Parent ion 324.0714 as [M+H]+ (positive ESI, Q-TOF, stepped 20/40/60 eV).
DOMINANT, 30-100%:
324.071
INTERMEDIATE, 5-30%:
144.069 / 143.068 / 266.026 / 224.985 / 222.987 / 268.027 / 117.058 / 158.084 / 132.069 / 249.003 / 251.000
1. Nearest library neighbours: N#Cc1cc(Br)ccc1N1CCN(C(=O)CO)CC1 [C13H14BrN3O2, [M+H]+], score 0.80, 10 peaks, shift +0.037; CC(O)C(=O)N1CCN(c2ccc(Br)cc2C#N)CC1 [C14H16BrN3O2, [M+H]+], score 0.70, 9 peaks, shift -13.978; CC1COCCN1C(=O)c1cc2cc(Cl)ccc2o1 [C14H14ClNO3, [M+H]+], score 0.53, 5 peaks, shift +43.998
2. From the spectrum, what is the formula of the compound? C14H18BrN3O
3. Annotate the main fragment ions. 249.003 C11H10BrN2+, 222.987 C9H8BrN2+, 158.084 C10H10N2+, 144.069 C9H8N2+, 132.069 C8H8N2+
4. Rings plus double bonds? 7
5. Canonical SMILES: CC(CO)N1CCN(c2ccc(Br)cc2C#N)CC1
6. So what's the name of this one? 5-bromo-2-[4-(1-hydroxypropan-2-yl)piperazin-1-yl]benzonitrile
